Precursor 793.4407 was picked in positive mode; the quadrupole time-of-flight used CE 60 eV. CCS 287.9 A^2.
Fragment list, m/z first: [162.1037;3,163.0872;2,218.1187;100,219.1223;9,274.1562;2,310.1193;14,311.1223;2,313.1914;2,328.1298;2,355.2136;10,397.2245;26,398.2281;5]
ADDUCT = [2M+H]+
FORMULA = C22H28N4O3
SMILES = Cc1nnc(C23CCC2CCN3C(=O)c2ccc(C(=O)NCC(C)(C)C)cc2)o1
